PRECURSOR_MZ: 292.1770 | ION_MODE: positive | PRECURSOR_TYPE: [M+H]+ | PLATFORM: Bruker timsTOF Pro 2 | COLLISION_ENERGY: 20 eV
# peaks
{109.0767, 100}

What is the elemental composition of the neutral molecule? C14H21N5O2. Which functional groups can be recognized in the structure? tertiary amine, morpholine, pyrazole. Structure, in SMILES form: c1(CN2CCOC(C)C2c2nc(C)no2)cnn(C)c1C.
